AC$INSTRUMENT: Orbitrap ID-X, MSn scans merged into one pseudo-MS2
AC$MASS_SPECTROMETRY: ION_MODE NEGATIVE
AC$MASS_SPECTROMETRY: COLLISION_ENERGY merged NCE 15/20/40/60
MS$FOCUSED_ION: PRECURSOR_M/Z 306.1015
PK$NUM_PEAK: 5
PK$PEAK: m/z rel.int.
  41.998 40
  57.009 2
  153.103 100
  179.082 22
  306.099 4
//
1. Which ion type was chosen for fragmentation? [M-H]-
2. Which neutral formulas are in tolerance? C15H18ClN3O2 (+0.1 ppm), C8H17F4N5OS (-0.7 ppm), C7H20Cl2FN7O (-0.9 ppm), C10H21ClF3N3S (-2.9 ppm), C13H17N5O2S (-4.9 ppm); 19 CHNOPSFCl formulas within 5 ppm
3. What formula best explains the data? C15H18ClN3O2
4. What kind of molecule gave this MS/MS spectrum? Benzene and substituted derivatives / N-phenylureas
5. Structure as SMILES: N(C(=O)NNC(=O)C1C2CCCCC21)c1ccc(Cl)cc1
